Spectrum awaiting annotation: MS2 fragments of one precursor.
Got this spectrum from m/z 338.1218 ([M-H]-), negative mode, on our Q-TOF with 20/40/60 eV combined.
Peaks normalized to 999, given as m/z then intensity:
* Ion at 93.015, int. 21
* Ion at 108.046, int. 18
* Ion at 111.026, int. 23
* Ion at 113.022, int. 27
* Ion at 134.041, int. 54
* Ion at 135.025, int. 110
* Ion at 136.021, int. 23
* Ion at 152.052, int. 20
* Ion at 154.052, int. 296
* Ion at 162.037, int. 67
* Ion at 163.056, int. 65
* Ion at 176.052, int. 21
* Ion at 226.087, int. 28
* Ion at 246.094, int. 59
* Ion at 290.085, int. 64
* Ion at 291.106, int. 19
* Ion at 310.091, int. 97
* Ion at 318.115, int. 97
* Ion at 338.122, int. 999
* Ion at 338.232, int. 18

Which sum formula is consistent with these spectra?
C17H19F2NO4
Elucidated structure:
CC1CC(C(=O)NC2(c3ccc(F)cc3F)CCC2)OC1C(=O)O
